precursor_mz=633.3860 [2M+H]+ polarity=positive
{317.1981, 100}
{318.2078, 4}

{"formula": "C17H24N4O2", "precursor_ion": "C34H49N8O4+", "fragments": "317.1981 C17H25N4O2+", "rdbe": "8", "instrument": "Bruker timsTOF Pro 2", "collision_energy": "20 eV", "ccs": "262.2"}
